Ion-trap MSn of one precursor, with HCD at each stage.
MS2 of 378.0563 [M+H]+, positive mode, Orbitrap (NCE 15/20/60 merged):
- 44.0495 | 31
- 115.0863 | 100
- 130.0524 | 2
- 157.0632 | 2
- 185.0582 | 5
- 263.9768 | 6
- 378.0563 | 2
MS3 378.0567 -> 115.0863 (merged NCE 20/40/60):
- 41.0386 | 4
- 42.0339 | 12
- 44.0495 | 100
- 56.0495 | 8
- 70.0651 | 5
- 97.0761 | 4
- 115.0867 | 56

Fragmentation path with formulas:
C15H17BrN5O2+ -(C10H6BrN3O)-> C5H11N2O+
Question: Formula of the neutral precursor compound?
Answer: C15H16BrN5O2
Question: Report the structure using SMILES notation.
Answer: c1(Br)ccccc1-n1cc(NC(=O)NC2CCN(C)C2=O)cn1
